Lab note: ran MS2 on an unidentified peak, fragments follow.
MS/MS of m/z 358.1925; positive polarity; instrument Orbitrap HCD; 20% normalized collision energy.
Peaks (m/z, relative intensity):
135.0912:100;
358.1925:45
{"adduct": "[M+H]+", "fragments": "135.0912 C8H11N2+", "formula": "C20H24FN3O2", "smiles": "Cn1cc2c(n1)CCCC2NC(=O)C1(c2cccc(F)c2)CCOCC1"}
